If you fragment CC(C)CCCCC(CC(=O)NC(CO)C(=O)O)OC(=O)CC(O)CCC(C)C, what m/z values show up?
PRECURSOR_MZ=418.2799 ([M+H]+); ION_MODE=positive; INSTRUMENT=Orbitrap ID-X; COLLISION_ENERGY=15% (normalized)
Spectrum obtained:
{"ions": [[88.039,3,"C3H6NO2+"],[106.050,27,"C3H8NO3+"],[153.127,2,"C10H17O+"],[240.160,5,"C13H22NO3+"],[244.155,5,"C12H22NO4+"],[258.170,100,"C13H24NO4+"],[276.181,30,"C13H26NO5+"],[418.281,4,"C21H40NO7+"]]}
